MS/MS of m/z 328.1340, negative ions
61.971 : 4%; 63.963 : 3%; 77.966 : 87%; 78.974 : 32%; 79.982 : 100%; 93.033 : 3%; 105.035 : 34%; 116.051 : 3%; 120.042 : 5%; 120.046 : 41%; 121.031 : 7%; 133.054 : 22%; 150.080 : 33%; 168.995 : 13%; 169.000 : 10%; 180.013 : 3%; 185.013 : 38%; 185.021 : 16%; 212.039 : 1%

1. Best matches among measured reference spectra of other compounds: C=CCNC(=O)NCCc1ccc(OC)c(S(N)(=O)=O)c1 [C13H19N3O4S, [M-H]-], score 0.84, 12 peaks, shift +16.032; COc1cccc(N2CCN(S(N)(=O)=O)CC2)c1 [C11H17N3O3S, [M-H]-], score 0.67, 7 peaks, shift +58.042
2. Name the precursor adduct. [M-H]-
3. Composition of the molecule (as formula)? C14H23N3O4S
4. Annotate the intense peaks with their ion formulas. 168.995 C7H5O3S-; 105.035 C7H5O-; 79.982 H2NO2S-; 78.974 HNO2S-; 77.966 NO2S-; 61.971 NOS-
5. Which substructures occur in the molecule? methoxy; sulfonamide; urea; benzene ring
6. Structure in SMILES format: COc1ccc(CCNC(=O)NC(C)(C)C)cc1S(N)(=O)=O
7. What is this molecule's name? 3-tert-butyl-1-[2-(4-methoxy-3-sulfamoylphenyl)ethyl]urea
8. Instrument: Bruker timsTOF Pro 2
9. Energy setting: 60 eV
10. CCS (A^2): 172.1
